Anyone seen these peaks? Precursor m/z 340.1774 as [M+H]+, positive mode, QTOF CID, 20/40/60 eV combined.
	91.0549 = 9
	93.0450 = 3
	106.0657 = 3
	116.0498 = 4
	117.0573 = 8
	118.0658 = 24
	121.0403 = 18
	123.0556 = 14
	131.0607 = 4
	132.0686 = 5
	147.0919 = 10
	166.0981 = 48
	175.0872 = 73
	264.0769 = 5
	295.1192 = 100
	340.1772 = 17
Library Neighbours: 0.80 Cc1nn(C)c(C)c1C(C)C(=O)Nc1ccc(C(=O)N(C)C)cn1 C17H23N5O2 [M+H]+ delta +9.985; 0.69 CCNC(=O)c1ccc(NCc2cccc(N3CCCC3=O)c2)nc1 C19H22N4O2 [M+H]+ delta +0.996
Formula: C18H21N5O2
Rdbe: 11
Groups: amide; lactam; pyridine
Smiles: c1cc(NC2CC(=O)N(C)C2c2cccnc2)ncc1C(=O)N(C)C
